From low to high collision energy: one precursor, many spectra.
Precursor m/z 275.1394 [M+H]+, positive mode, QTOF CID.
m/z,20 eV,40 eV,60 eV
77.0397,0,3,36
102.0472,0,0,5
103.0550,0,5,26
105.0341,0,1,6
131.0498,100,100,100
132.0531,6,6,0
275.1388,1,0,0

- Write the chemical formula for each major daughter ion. 131.0498 C9H7O+; 103.0550 C8H7+; 77.0397 C6H5+
- Empirical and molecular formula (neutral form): C15H18N2O3
- Annotation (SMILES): CC1OCCN(Cc2cc3ccccc3o2)C1C(N)=O
